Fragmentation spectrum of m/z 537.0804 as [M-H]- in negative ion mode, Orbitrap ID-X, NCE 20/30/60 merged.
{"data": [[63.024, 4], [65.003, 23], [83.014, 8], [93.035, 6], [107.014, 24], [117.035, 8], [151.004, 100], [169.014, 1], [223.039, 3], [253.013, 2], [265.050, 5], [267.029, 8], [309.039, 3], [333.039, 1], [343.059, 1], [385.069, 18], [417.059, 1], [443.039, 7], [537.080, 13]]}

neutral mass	538.0900
precursor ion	C30H17O10-
fragments	443.039 C24H11O9-; 385.069 C23H13O6-; 267.029 C15H7O5-; 151.004 C7H3O4-; 93.035 C6H5O-
diagnostic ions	151.004 = flavonoid A-ring RDA ion (1,3A-)
formula	C30H18O10
rdbe	22
class	Flavonoids / Biflavonoids and polyflavonoids
np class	Shikimates and Phenylpropanoids; Flavonoids
groups	phenol; benzene ring
smiles	O=c1c(-c2c(O)cc(O)c3c(=O)cc(-c4ccc(O)cc4)oc23)c(-c2ccc(O)cc2)oc2cc(O)cc(O)c12
name	3,8'-Biapigenin
